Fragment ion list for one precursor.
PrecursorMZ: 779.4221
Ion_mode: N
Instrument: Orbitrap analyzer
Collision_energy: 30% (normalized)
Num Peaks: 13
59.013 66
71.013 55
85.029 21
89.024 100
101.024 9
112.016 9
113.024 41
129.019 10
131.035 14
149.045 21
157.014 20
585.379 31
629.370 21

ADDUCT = [M-H]-
FORMULA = C41H64O14
SMILES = OC1C2C3=CCC4C5(C)CCC(OC6OC(C(=O)O)C(OC7OCC(O)C(O)C7O)C(O)C6O)C(C)(C)C5CCC4(C)C3(C)CCC2(C(=O)O)CCC1(C)C
